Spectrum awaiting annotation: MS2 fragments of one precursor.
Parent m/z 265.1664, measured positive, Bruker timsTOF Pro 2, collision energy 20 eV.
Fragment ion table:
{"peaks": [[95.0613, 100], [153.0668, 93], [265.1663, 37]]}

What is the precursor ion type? [M+H]+. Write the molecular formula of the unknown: C13H20N4O2. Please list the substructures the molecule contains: amide; primary amine; pyrrolidine; imidazole. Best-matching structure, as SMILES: Cn1ccnc1COCC(=O)N1CC2CCC2(N)C1.
